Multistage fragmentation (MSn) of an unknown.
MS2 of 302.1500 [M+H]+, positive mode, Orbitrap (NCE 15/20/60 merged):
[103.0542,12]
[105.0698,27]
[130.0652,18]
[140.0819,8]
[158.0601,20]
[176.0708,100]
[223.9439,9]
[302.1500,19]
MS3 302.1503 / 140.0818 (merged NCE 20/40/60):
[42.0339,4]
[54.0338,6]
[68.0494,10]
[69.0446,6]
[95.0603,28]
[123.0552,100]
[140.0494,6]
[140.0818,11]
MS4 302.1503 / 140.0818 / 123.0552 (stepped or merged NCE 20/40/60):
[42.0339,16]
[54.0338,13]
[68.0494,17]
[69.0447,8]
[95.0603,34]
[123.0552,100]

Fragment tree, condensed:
C16H20N3O3+, minus C10H10O2 gives C6H10N3O+, minus H3N gives C6H7N2O+
Write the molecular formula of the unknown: C16H19N3O3. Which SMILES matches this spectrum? c1(O)ccc2c(c1)CN(C(=O)Nc1c(C)noc1CC)CC2.
